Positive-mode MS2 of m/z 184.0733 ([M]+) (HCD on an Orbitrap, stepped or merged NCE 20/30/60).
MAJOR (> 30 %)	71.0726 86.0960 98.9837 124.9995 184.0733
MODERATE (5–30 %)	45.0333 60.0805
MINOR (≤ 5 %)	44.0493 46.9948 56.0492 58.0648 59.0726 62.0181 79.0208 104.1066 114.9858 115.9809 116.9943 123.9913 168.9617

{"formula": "C5H15NO4P+", "smiles": "C(COP(=O)(O)O)[N+](C)(C)C", "name": "phosphocholine", "reported_from": "Homo sapiens, Caenorhabditis elegans"}
